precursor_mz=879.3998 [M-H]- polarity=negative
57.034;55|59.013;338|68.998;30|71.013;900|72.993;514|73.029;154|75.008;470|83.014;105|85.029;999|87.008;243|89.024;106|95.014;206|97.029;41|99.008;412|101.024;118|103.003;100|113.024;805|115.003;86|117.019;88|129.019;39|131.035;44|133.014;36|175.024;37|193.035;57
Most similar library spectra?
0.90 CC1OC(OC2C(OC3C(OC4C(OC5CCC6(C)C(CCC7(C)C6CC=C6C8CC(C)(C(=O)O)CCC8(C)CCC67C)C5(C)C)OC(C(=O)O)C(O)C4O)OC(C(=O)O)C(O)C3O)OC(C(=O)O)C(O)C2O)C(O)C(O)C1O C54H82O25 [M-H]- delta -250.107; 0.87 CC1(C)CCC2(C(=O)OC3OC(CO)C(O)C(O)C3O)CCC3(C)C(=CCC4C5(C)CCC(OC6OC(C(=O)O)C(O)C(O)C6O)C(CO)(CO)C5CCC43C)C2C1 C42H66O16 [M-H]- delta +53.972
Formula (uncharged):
C44H64O18
Which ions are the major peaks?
113.024 C5H5O3-, 99.008 C4H3O3-, 87.008 C3H3O3-, 85.029 C4H5O2-, 75.008 C2H3O3-, 72.993 C2HO3-, 71.013 C3H3O2-, 59.013 C2H3O2-
Class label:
Prenol lipids / Terpene glycosides
Biosynthetic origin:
Terpenoids > Triterpenoids
Output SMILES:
CC(=O)OC1CC(C)(C(=O)O)CC2C3=CC(=O)C4C5(C)CCC(OC6OC(C(=O)O)C(O)C(O)C6OC6OC(C(=O)O)C(O)C(O)C6O)C(C)(C)C5CCC4(C)C3(C)CCC12C
Compound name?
22-Acetoxyglycyrrhizin
Anyone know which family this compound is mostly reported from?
Fabaceae
Instrument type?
Orbitrap ID-X
Which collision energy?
60% (normalized)
